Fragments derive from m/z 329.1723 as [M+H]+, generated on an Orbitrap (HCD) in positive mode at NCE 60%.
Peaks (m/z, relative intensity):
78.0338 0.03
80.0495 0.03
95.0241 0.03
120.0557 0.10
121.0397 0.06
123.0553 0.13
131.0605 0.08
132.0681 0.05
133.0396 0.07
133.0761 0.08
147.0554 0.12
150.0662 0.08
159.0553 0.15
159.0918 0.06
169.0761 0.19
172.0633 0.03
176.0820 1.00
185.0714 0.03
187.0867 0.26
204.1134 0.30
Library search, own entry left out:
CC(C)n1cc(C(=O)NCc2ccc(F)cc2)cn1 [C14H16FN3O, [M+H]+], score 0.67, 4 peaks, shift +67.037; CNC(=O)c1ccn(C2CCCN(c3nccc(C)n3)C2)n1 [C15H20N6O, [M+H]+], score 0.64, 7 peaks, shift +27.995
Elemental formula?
C16H20N6O2
SMILES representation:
CNC(=O)c1ccn(C2CCCN(c3ccncc3C(N)=O)C2)n1
